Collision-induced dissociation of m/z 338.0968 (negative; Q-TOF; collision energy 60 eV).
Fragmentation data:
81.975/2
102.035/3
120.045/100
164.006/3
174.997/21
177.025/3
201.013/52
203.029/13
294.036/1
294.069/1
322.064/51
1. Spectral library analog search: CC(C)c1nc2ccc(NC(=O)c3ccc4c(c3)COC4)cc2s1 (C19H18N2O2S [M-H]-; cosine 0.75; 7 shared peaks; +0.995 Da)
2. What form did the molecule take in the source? [M-H]-
3. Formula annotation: C18H17N3O2S
4. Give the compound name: N1-[2-(propan-2-yl)-1,3-benzothiazol-6-yl]benzene-1,4-dicarboxamide
5. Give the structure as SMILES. CC(C)c1nc2ccc(NC(=O)c3ccc(C(N)=O)cc3)cc2s1
